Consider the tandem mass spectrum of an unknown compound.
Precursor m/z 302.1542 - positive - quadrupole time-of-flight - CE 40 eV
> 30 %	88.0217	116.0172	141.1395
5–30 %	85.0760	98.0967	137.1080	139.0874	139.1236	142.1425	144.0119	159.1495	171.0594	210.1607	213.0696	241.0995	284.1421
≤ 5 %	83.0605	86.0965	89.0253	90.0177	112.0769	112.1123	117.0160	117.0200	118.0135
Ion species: [M+H]+
Chemical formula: C13H23N3O3S
Candidate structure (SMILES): CC(C)(O)CN1CCN(C(=O)CN2CSCC2=O)CC1
